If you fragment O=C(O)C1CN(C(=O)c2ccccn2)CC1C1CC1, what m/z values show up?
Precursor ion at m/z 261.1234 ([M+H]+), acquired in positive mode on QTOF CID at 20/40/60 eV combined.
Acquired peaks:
78.034 100
106.029 29
135.056 7
243.113 28
261.124 51
